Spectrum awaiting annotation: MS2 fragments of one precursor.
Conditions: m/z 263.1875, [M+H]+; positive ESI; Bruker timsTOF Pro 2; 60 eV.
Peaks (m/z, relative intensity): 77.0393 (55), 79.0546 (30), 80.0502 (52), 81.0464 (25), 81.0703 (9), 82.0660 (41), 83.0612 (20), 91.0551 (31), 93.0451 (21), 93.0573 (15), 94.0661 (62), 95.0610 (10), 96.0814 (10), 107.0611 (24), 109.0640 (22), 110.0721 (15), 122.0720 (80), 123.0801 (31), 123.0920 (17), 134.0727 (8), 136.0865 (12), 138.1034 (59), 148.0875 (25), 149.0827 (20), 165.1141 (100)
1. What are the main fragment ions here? 165.1141 C8H13N4+; 138.1034 C7H12N3+; 122.0720 C6H8N3+; 94.0661 C6H8N+; 91.0551 C7H7+; 82.0660 C5H8N+; 80.0502 C5H6N+; 77.0393 C6H5+
2. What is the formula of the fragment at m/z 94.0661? C6H8N+
3. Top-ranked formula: C14H22N4O
4. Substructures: aniline nitrogen; piperidine
5. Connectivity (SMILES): C(C)c1nnc(N2CCC3(CCO3)CC2)nc1CC
